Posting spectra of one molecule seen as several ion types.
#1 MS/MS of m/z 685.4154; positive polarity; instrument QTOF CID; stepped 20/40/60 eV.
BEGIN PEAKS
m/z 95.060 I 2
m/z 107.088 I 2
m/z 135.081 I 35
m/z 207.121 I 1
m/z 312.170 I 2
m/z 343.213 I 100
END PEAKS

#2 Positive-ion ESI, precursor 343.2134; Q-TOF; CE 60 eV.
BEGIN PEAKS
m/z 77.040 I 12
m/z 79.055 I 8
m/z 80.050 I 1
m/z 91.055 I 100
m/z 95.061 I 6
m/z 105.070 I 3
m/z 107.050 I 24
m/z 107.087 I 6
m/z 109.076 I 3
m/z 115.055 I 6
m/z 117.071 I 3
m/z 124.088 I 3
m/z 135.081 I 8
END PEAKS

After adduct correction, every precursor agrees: 342.2041 from 685.4154 as [2M+H]+; 342.2061 from 343.2134 as [M+H]+.
1. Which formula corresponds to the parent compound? C19H26N4O2
2. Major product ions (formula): from the [2M+H]+ precursor, 343.213 C19H27N4O2+; 135.081 C9H11O+
3. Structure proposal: CCOc1ccccc1CN(C)C(=O)C1CNCC1c1cnn(C)c1
